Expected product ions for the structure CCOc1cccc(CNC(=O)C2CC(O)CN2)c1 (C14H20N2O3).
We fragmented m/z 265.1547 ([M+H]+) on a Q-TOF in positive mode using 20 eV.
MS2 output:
strong (>30%): 86.061 [C4H8NO+] 135.081 [C9H11O+] 265.156 [C14H21N2O3+]
medium (5-30%): 152.108 [C9H14NO+] 220.134 [C13H18NO2+]
weak (<5%): 68.051 [C4H6N+]
CCS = 170.0
